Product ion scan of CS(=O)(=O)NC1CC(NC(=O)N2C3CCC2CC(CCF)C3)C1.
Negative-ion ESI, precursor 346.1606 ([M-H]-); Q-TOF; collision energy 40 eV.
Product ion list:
strong (>30%): 93.997 146.028
medium (5-30%): 78.974 103.993 120.012
weak (<5%): 78.986 131.004
Ion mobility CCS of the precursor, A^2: 178.1
